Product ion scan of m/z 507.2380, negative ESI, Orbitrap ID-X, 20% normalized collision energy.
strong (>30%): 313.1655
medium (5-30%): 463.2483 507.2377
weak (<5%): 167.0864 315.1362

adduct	[M-H]-
formula	C31H32N4O3
fragments	463.2483 C30H31N4O-, 313.1655 C17H21N4O2-, 167.0864 C13H11-
neutral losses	CO2 (carbon dioxide) to 463.2483
class	Benzene and substituted derivatives / Diphenylmethanes
smiles	Cc1cc(Cn2cnc3c2CC(C(=O)O)N(C(=O)C(c2ccccc2)c2ccccc2)C3)ccc1N(C)C
